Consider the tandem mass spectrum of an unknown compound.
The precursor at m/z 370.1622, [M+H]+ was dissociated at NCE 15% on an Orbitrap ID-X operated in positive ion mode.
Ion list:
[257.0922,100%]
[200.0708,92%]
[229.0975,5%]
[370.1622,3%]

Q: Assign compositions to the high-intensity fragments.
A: 257.0922 C14H13N2O3+, 229.0975 C13H13N2O2+, 200.0708 C12H10NO2+
Q: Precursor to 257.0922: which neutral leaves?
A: C3H7N5
Q: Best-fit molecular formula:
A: C17H19N7O3
Q: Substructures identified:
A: amide; lactam; benzene ring
Q: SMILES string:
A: CC12CCC(=O)N1c1ccccc1C(=O)N2CC(=O)NCCn1ncnn1
